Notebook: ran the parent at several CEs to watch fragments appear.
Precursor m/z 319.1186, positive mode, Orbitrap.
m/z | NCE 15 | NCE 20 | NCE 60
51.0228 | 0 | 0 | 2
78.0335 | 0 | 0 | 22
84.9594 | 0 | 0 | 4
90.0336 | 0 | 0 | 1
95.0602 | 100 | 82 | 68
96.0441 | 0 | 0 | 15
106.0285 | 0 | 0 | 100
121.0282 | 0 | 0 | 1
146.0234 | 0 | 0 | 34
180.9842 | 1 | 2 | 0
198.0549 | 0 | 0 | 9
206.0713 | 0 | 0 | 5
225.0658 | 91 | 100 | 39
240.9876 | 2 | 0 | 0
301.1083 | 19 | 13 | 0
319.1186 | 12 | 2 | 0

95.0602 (C5H7N2+) is most intense at low collision energy but is overtaken by 106.0285 (C6H4NO+) at high collision energy.
1. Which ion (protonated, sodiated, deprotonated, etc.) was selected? [M+H]+
2. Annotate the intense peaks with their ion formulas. 301.1083 C18H13N4O+; 225.0658 C13H9N2O2+; 146.0234 C8H4NO2+; 106.0285 C6H4NO+; 95.0602 C5H7N2+; 78.0335 C5H4N+
3. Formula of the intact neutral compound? C18H14N4O2
4. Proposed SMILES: c1ccc(C(=O)Nc2ccccn2)c(NC(=O)c2cccnc2)c1
